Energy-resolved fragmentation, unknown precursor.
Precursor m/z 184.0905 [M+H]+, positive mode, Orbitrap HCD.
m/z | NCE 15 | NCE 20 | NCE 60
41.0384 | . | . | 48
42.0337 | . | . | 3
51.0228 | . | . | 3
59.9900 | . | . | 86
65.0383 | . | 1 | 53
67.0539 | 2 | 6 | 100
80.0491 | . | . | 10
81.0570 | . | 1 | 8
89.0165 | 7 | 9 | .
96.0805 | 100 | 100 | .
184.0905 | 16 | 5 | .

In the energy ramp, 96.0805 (C6H10N+) starts as the base peak and 67.0539 (C5H7+) ends as it.
Identify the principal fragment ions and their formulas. 96.0805 C6H10N+, 80.0491 C5H6N+, 67.0539 C5H7+, 65.0383 C5H5+, 59.9900 CH2NS+, 41.0384 C3H5+
What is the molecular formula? C8H13N3S
Best-matching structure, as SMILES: C#CC(C)(C)N1CNC(=S)NC1
